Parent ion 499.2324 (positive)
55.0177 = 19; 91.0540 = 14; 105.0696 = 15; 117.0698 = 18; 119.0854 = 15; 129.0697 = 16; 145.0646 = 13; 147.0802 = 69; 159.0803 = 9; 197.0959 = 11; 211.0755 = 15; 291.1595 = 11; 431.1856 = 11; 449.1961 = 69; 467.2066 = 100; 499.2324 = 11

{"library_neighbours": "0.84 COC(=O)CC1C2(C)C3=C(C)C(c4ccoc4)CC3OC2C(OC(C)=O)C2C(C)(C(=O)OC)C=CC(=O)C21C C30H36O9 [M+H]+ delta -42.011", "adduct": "[M+H]+", "formula": "C28H34O8", "fragments": "467.2066 C27H31O7+; 449.1961 C27H29O6+; 147.0802 C10H11O+", "class": "Prenol lipids / Triterpenoids", "np_class": "Terpenoids > Triterpenoids", "smiles": "COC(=O)CC1C2(C)C3=C(C)C(c4ccoc4)CC3OC2C(O)C2C(C)(C(=O)OC)C=CC(=O)C21C", "name": "Deacetylnimbin", "main_genus": "Azadirachta", "instrument": "Orbitrap ID-X", "collision_energy": "stepped or merged NCE 15/20/60"}
